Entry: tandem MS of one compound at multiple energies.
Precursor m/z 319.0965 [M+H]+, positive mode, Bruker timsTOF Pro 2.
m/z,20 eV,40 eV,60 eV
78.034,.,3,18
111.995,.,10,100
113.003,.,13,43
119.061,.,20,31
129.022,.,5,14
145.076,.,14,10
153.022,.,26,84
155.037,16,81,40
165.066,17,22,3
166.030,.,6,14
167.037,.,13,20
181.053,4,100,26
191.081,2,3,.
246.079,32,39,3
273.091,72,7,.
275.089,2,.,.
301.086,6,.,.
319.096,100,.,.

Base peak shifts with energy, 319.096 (C15H16ClN4O2+) first, then 111.995 (C5H3ClN+) at the top of the ramp.
FRAGMENTS	273.091 C14H14ClN4+, 181.053 C9H10ClN2+, 167.037 C8H8ClN2+, 165.066 C8H9N2O2+, 155.037 C7H8ClN2+, 153.022 C7H6ClN2+, 145.076 C9H9N2+, 129.022 C5H6ClN2+
FORMULA	C15H15ClN4O2
SMILES	O=C(O)c1cccc(N2CCN(c3ncccc3Cl)CC2)n1
